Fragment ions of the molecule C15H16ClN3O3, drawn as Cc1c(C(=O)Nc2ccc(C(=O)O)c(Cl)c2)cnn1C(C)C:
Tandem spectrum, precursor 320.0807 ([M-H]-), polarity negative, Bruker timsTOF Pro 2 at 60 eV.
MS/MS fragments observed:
strong (>30%): 81.0462 [C4H5N2-] 90.0354 [C6H4N-] 126.0114 [C6H5ClN-] 134.0247 [C7H4NO2-]
medium (5-30%): 80.0520 92.0136 [C5H2NO-] 106.0408 [C5H4N3-] 123.0930 [C7H11N2-] 126.0221 169.9998 [C7H5ClNO2-]
weak (<5%): 66.0001 107.0622 [C6H7N2-] 157.0400 171.0565 184.0500 212.0586
